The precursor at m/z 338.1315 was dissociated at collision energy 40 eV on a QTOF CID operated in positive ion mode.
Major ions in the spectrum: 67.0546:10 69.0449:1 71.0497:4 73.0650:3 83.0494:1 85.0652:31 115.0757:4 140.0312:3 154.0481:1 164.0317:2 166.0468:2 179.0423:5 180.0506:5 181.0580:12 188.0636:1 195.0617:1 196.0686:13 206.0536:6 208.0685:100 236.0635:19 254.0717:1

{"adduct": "[M+H]+", "precursor_ion": "C16H18F2N3O3+", "formula": "C16H17F2N3O3", "smiles": "O=C(COCC1CCCO1)Nc1cc(-c2c(F)cccc2F)[nH]n1"}
